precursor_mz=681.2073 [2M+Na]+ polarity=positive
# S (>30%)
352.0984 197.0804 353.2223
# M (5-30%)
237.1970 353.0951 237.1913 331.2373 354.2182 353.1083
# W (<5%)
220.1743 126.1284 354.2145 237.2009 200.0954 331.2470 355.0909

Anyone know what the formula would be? C18H19NO3S
Compound: 1-{4-[(4-methylbenzenesulfonyl)methyl]benzoyl}azetidine
Best-matching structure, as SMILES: Cc1ccc(S(=O)(=O)Cc2ccc(C(=O)N3CCC3)cc2)cc1
MS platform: Bruker timsTOF Pro 2
Energy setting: 60 eV
Collision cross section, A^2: 262.3
